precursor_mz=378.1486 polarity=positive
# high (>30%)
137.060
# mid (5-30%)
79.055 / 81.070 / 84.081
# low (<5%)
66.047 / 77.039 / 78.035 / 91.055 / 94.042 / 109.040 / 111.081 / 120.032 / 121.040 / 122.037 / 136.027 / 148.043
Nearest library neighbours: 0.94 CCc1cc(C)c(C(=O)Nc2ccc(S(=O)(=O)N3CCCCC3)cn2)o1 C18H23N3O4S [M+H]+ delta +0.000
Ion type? [M+H]+
Which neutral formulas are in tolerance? C14H26ClF2NO6 (-0.9 ppm), C18H23N3O4S (+1.1 ppm), C15H24FN3O5S (-2.0 ppm), C24H18F3N (+5.8 ppm), C14H25ClN5O3P (+7.9 ppm); 99 CHNOPSFCl formulas within 10 ppm
What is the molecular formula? C18H23N3O4S
Which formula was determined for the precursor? C18H24N3O4S+
Compound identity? 5-ethyl-4-methyl-N-[5-(piperidine-1-sulfonyl)pyridin-2-yl]furan-2-carboxamide
Identify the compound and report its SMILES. CCc1oc(C(=O)Nc2ccc(S(=O)(=O)N3CCCCC3)cn2)cc1C
Instrument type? Bruker timsTOF Pro 2
CE: 60 eV
Collision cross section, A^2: 198.7
